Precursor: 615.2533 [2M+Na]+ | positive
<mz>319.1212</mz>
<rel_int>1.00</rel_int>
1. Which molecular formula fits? C18H17FN2O
2. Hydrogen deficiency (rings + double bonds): 11
3. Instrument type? Bruker timsTOF Pro 2
4. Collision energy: 20/40/60 eV combined
5. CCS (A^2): 219.7
